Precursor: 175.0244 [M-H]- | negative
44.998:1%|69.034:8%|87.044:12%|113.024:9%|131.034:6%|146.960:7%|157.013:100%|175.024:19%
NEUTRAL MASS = 176.0321
CANDIDATE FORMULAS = C6H8O6 (-2.3 ppm), C5H3F3N4 (+4.0 ppm)
FORMULA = C6H8O6
CLASS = Carboxylic acids and derivatives
SMILES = O=C(O)CC(CC(=O)O)C(=O)O
NAME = Tricarballylic acid
INSTRUMENT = Orbitrap ID-X
COLLISION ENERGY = NCE 20%
